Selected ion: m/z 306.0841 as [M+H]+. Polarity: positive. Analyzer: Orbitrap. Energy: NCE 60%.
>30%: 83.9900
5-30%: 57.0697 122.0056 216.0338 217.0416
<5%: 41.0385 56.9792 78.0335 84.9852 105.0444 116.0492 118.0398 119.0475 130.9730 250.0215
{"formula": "C13H15N5S2", "smiles": "CC(C)(C)SCc1nnc2sc(-c3cccnc3)nn12"}
